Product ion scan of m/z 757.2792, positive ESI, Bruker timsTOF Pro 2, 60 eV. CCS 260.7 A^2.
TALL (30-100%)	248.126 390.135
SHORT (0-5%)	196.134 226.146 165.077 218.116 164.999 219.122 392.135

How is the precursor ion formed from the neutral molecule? [2M+Na]+. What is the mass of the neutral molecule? 367.1453. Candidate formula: C18H25NO5S. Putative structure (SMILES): O=C(N1CCCC(CO)C1)C1(S(=O)(=O)c2ccccc2)CCOCC1.
